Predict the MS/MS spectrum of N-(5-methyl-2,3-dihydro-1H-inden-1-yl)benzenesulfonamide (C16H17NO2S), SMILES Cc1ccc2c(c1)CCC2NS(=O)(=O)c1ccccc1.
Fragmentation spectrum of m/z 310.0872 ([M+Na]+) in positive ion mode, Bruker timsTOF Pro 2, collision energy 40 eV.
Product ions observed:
m/z 91.0547|17 [C7H7+] 98.0590|4 116.0648|6 121.0619|5 121.0657|26 131.0859|100 [C10H11+] 149.0584|6.
Ion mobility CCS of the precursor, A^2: 167.0
